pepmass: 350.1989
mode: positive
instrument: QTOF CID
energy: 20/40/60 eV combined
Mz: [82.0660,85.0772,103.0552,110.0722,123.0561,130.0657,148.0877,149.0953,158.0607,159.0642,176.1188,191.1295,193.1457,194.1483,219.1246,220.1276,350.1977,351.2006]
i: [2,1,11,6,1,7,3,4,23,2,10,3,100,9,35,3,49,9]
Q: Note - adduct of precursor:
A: [M+H]+
Q: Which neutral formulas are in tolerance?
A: C19H28ClN3O (-1.3 ppm), C20H23N5O (+3.9 ppm), C11H26F3N5O4 (-5.9 ppm), C12H22F3N9 (-9.7 ppm); 27 CHNOPSFCl formulas within 10 ppm
Q: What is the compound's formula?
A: C20H23N5O
Q: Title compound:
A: 5-methyl-2-(4-{5H,6H,7H-pyrrolo[2,1-c][1,2,4]triazol-3-yl}piperidine-1-carbonyl)-1H-indole
Q: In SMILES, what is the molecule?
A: O=C(c1cc2cc(C)ccc2[nH]1)N1CCC(c2nnc3n2CCC3)CC1
